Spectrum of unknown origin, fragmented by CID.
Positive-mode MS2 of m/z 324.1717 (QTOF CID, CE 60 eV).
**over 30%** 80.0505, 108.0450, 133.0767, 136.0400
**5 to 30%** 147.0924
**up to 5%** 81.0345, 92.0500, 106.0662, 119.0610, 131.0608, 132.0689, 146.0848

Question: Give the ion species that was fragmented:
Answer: [M+H]+
Question: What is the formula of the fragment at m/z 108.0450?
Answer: C6H6NO+
Question: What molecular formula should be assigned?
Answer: C19H21N3O2
Question: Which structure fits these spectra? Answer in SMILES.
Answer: c1ccc2c(c1)N(CC1CC1)CCN2C(=O)c1ccc(C)[nH]c1=O
